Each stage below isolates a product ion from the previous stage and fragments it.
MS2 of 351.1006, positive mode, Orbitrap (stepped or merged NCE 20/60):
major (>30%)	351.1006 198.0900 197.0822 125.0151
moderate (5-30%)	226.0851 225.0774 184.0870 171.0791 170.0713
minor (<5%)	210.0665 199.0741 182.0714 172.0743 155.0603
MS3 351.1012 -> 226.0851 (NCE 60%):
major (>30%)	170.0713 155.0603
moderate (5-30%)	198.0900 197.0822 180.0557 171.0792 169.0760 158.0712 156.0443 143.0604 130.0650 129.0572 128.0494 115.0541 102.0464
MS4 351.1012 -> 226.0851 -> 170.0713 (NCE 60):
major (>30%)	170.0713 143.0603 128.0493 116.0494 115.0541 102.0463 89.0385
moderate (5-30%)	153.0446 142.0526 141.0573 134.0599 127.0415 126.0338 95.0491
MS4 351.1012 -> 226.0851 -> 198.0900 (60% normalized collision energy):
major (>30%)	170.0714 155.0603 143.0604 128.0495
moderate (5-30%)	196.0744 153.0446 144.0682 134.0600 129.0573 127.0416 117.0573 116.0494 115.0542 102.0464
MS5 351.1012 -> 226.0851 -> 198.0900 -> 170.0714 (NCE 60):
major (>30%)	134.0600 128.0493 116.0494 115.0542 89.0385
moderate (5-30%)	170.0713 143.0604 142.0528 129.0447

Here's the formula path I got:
C19H16ClN4O+ -(C7H6Cl)-> C12H10N4O+ -(CO)-> C11H10N4+ -(CH2N)-> C10H8N3+
Adduct: [M+H]+
Formula: C19H15ClN4O
Smiles: Nc1n[nH]c2cc(-c3ccc(=O)n(Cc4cccc(Cl)c4)c3)ccc12
